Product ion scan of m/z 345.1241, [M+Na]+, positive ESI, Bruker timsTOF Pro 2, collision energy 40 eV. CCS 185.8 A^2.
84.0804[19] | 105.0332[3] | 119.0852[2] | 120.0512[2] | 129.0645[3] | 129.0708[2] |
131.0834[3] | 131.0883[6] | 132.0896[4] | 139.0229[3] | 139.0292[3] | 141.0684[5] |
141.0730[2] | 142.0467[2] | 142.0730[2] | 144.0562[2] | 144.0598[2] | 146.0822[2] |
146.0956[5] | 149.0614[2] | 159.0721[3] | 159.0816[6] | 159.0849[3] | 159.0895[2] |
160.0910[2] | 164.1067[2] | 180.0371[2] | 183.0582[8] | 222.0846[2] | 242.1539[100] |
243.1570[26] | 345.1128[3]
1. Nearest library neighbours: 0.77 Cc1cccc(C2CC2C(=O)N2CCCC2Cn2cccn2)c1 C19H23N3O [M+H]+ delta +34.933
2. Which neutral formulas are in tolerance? C16H22N2O3S (-0.7 ppm), C16H19F5O (-2.3 ppm), C16H19FN2O4 (+6.2 ppm); 46 CHNOPSFCl formulas within 10 ppm
3. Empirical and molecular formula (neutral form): C16H22N2O3S
4. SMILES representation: Cc1ccccc1C1CC1C(=O)N1CCCC1CS(N)(=O)=O
